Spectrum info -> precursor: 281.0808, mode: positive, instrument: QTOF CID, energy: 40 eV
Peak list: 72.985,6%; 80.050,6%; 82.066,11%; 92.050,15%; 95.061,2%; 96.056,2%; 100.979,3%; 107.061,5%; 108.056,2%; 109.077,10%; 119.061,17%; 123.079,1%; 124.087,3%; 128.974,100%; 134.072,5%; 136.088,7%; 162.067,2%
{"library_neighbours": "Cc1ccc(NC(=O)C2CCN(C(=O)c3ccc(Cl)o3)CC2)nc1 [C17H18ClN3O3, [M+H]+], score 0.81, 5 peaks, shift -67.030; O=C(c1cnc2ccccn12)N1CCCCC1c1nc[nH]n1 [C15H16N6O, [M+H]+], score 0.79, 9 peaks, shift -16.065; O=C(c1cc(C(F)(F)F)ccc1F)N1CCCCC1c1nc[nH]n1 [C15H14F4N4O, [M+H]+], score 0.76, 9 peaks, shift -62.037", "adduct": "[M+H]+", "neutral_mass": "280.0727", "candidate_formulas": "C10H12N6O2S (-2.6 ppm), C12H13ClN4O2 (+2.9 ppm), C10H18ClN2O3P (-3.0 ppm), C10H9F5N4 (-4.3 ppm); 44 CHNOPSFCl formulas within 10 ppm", "formula": "C12H13ClN4O2", "precursor_ion": "C12H14ClN4O2+", "fragments": "136.088 C7H10N3+; 128.974 C5H2ClO2+; 119.061 C7H7N2+; 109.077 C6H9N2+; 92.050 C6H6N+; 82.066 C5H8N+; 80.050 C5H6N+; 72.985 C3H2Cl+", "groups": "amide; pyrrolidine; furan; pyrazole; aryl chloride", "smiles": "Nc1cn[nH]c1C1CCN(C(=O)c2ccc(Cl)o2)C1"}
